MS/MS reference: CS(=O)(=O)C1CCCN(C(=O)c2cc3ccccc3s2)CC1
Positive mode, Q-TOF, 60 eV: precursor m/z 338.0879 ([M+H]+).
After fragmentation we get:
Ion m/z	Intensity	Ion
89.0391	0.65
133.0110	0.98	C8H5S+
161.0059	1.00	C9H5OS+
